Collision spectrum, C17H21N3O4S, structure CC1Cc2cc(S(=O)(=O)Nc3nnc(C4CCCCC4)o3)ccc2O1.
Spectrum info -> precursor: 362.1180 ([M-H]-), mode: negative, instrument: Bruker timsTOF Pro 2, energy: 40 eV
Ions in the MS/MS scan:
103.9680 [3]
133.0658 [7] <C9H9O->
165.0903 [3]
173.0719 [2]
197.0278 [36] <C9H9O3S->
237.0341 [100]
Collision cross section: 191.2
